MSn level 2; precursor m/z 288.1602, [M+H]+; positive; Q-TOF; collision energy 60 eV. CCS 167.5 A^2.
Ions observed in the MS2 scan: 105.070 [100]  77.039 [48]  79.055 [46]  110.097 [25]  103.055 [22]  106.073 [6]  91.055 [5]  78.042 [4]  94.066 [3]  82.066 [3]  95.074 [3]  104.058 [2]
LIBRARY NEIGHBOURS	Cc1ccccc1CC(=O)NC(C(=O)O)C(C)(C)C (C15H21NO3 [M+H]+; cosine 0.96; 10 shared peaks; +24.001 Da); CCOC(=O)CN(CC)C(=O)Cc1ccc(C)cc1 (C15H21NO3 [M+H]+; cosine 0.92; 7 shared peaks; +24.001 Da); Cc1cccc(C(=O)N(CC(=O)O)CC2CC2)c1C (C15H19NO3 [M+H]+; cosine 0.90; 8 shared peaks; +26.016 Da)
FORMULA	C17H21NO3
PRECURSOR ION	C17H22NO3+
RDBE	8
SMILES	Cc1ccccc1CC(=O)N1CC2(CCCC2)C1C(=O)O
